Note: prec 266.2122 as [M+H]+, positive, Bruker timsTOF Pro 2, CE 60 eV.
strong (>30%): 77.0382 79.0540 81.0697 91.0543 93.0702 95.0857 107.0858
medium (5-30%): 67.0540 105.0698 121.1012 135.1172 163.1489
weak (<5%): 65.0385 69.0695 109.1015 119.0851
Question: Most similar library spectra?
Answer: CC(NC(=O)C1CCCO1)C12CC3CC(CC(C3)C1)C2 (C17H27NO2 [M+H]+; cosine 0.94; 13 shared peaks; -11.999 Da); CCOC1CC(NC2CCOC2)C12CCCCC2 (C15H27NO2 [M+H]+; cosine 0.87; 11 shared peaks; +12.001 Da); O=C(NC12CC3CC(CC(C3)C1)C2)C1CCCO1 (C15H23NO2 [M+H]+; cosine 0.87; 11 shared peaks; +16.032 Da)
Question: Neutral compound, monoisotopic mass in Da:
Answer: 265.2042
Question: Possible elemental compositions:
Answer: C9H27N7S (+0.2 ppm), C13H28FNO3 (-1.5 ppm), C16H27NO2 (+2.8 ppm), C11H28ClN5 (+6.0 ppm); 5 CHNOPSFCl formulas within 10 ppm
Question: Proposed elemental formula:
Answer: C16H27NO2
Question: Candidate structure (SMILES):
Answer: COCCC(=O)NC(C)C12CC3CC(CC(C3)C1)C2
